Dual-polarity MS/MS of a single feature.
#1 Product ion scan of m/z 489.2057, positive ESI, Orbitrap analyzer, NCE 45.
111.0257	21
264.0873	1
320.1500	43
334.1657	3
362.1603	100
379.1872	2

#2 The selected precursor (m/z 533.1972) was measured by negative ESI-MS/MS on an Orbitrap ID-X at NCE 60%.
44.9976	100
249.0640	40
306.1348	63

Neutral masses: 488.1984 from 489.2057 as [M+H]+; 488.1990 from 533.1972 as [M+HCOO]-.
Give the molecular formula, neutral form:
C26H28N6O2S
Annotate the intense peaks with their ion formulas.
from the [M+H]+ precursor, 362.1603 C20H20N5O2+, 320.1500 C18H18N5O+, 111.0257 C6H7S+
Canonical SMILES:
O=C(CCc1nnc2c3cc(-c4ccc(OCCCC)cc4)nn3ccn12)NCCc1cccs1
Chemical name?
3-[9-(4-butoxyphenyl)pyrazolo[1,5-a][1,2,4]triazolo[3,4-c]pyrazin-3-yl]-N-[2-(2-thienyl)ethyl]propanamide
